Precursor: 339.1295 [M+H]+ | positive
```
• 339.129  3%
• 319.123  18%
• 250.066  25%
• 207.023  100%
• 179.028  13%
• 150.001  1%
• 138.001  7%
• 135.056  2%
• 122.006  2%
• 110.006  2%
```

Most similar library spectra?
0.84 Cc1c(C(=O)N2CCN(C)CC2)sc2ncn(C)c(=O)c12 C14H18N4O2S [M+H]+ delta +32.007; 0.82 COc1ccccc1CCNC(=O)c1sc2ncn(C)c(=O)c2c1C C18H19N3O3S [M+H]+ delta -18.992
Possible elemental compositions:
C15H19FN4O2S (+2.8 ppm), C14H23FO6S (+6.8 ppm), C8H22ClF2N6O2P (+7.0 ppm), C15H16F2N4O3 (+9.4 ppm); 70 CHNOPSFCl formulas within 10 ppm
Formula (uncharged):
C15H19FN4O2S
Name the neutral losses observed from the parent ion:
FH (hydrogen fluoride) to 319.123
Annotated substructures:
amide; secondary amine; thiophene; pyrimidine
Structure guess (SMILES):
CC1(F)CNCCN(C(=O)c2sc3ncn(C)c(=O)c3c2C)C1
MS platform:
Bruker timsTOF Pro 2
Collision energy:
20/40/60 eV combined
CCS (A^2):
203.6
